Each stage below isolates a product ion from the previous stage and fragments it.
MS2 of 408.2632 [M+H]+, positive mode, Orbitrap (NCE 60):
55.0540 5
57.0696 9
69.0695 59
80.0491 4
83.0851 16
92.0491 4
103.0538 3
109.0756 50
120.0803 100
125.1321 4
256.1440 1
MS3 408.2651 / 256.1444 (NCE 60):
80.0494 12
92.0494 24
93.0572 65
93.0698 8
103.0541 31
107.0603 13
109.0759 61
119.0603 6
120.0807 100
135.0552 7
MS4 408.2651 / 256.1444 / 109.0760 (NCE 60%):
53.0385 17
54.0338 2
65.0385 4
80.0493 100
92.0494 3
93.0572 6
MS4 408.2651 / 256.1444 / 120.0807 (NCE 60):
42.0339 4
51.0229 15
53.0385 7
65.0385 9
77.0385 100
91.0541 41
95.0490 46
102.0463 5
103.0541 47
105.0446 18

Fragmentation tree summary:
C25H34N3O2+, minus C10H16O gives C15H18N3O+, minus C9H9NO gives C6H9N2+
C25H34N3O2+, minus C10H16O gives C15H18N3O+, minus C7H8N2O gives C8H10N+
Which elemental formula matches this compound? C25H33N3O2. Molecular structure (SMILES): CC(C)C1CCC(C(=O)NC(Cc2ccccc2)C(=O)NCc2cccnc2)CC1.
